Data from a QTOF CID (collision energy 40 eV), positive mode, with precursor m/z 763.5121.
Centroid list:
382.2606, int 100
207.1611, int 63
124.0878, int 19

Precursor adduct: [2M+H]+. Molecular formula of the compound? C22H31N5O. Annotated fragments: 382.2606 C22H32N5O+; 207.1611 C11H19N4+; 124.0878 C6H10N3+. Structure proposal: Cc1ccc(CCNC(=O)N2CCCCC2c2nnc3n2CCCC3)c(C)c1.
